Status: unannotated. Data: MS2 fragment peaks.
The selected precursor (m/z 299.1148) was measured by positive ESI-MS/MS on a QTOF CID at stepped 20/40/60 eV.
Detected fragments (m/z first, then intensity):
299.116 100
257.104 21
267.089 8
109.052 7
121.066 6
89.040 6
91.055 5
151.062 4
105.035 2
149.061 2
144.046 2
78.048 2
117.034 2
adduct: [M+H]+
formula: C15H14N4O3
smiles: COC(=O)c1ccc(C)c(Oc2cc(C)nc3ncnn23)c1
name: methyl 4-methyl-3-({5-methyl-[1,2,4]triazolo[1,5-a]pyrimidin-7-yl}oxy)benzoate
